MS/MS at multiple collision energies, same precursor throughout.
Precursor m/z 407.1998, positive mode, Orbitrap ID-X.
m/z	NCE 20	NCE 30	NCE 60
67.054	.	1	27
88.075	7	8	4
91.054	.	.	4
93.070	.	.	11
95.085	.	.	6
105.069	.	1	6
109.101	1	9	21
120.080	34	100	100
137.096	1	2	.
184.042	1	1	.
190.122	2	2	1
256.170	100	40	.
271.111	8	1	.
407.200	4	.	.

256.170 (C17H22NO+) is most intense at low collision energy but is overtaken by 120.080 (C8H10N+) at high collision energy.
- Which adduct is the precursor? [M+H]+
- Give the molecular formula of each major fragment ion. 256.170 C17H22NO+; 120.080 C8H10N+; 109.101 C8H13+; 93.070 C7H9+; 67.054 C5H7+
- Predicted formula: C21H30N2O4S
- Identify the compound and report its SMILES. O=C(CC1CC2CCC1C2)NCc1ccccc1CS(=O)(=O)N1CCOCC1
